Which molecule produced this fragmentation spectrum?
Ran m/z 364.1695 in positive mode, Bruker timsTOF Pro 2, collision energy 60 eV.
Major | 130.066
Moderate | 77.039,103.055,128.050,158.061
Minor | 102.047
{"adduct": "[M+H]+", "neutral_mass": "363.1617", "precursor_ion": "C18H26N3O3S+", "fragments": "158.061 C10H8NO+, 130.066 C9H8N+, 128.050 C9H6N+, 77.039 C6H5+", "formula": "C18H25N3O3S", "rdbe": "8", "smiles": "CCS(=O)(=O)N(C)C1CCN(C(=O)c2cccc3c2ccn3C)CC1"}
